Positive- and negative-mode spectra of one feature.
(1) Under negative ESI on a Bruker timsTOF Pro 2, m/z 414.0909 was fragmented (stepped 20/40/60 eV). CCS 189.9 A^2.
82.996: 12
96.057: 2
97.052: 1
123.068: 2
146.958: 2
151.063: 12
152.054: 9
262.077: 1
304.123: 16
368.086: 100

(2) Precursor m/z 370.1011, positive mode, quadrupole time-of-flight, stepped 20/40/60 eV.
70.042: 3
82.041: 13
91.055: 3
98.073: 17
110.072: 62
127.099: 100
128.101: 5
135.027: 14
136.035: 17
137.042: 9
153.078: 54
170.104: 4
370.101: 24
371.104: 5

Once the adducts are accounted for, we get 369.0927 from 414.0909 as [M+HCOO]-, 369.0938 from 370.1011 as [M+H]+.
1. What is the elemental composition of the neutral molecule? C14H19N5O3S2
2. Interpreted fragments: from the [M+HCOO]- precursor, 368.086 C14H18N5O3S2-, 304.123 C14H18N5OS-, 152.054 C8H10NS-, 151.063 C6H7N4O-, 82.996 C4H3S-
3. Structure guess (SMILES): CCn1ncnc1CNC(=O)NC1CC(C)S(=O)(=O)c2sccc21
